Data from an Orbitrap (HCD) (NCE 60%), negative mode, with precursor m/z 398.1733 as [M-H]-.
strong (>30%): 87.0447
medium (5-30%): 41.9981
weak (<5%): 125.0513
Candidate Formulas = C18H26FN3O6 (0.0 ppm), C13H27ClFN7O4 (+2.2 ppm), C13H30ClN7O3S (-3.4 ppm); 44 CHNOPSFCl formulas within 5 ppm
Formula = C18H26FN3O6
Diagnostic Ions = 41.9981 = cyanate
Class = Pyrimidine 2-deoxyribonucleosides
Smiles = CC(C)C(=O)OCC1OC(n2ccc(N)nc2=O)C(C)(F)C1OC(=O)C(C)C
Name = Mericitabine
